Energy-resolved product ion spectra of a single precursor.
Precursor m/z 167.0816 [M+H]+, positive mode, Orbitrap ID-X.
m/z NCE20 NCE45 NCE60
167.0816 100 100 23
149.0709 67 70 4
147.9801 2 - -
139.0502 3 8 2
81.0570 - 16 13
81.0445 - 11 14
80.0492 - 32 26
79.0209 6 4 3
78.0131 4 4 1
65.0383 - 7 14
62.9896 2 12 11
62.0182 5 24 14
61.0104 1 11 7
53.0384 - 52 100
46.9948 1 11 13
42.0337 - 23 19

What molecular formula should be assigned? C8H10N2O2. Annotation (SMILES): Cn1nc(C(=O)O)cc1C1CC1.
